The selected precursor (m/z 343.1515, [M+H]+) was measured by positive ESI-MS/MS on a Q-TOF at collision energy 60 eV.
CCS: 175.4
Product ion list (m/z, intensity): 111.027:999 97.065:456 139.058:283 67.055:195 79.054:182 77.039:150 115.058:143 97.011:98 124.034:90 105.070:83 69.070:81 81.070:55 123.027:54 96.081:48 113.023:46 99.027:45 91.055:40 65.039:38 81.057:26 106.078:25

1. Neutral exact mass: 342.1436
2. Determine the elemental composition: C16H26N2O2S2
3. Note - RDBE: 5
4. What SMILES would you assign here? Cc1ccc(CC(C)NC(=O)NCC2(SC)CCOCC2)s1
